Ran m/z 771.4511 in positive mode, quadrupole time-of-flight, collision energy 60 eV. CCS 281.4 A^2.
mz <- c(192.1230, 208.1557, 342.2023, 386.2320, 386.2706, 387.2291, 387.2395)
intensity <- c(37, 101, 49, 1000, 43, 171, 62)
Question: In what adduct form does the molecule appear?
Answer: [2M+H]+
Question: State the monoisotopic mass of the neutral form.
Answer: 385.2226
Question: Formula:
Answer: C19H27N7O2
Question: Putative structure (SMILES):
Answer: CC1Cc2c(C(=O)N3CCN(c4ccnc(N(C)C)n4)CC3)n[nH]c2C(C)O1
